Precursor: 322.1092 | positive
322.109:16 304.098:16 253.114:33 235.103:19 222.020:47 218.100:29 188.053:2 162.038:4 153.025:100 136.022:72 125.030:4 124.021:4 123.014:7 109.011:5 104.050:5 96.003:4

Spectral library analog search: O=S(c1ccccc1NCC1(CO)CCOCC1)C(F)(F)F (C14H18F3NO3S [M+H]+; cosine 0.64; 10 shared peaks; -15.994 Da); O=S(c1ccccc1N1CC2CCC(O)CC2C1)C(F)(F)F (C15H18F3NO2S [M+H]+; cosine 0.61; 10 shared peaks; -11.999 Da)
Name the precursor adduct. [M+H]+
Formulas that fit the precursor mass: C12H12F5N5 (+2.0 ppm), C14H18F3NO2S (+2.8 ppm), C11H17ClFN5O3 (+4.8 ppm), C16H19NO4S (-4.8 ppm), C10H17FN5O4P (+5.3 ppm); 55 CHNOPSFCl formulas within 10 ppm
Molecular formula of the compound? C14H18F3NO2S
Annotate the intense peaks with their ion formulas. 304.098 C14H17F3NOS+; 253.114 C13H19NO2S+; 235.103 C13H17NOS+; 222.020 C8H7F3NOS+; 153.025 C7H7NOS+; 136.022 C7H6NS+; 123.014 C6H5NS+; 104.050 C7H6N+
Predicted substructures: alcohol; aniline nitrogen; benzene ring; piperidine; trifluoromethyl
Annotation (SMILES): CCC1(O)CCN(c2ccccc2S(=O)C(F)(F)F)CC1
What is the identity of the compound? 4-ethyl-1-(2-trifluoromethanesulfinylphenyl)piperidin-4-ol
Which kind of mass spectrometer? Bruker timsTOF Pro 2
Collision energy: 20/40/60 eV combined
Collision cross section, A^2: 160.8
